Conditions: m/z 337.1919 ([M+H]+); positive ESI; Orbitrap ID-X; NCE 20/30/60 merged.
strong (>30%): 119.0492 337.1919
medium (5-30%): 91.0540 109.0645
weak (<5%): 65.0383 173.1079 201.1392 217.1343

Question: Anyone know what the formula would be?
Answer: C21H24N2O2
Question: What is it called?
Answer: 1,4-Bis(3-methylbenzoyl)-1,4-diazepane
Question: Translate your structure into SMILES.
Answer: Cc1cccc(C(=O)N2CCCN(C(=O)c3cccc(C)c3)CC2)c1
